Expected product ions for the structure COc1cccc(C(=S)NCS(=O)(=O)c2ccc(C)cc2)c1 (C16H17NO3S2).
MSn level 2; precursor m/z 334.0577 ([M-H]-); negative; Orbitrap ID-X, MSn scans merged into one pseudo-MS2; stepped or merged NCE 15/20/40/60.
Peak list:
strong (>30%): 155.0162 63.9620 [O2S-] 91.0549 [C7H7-]
medium (5-30%): 107.0498 [C7H7O-]
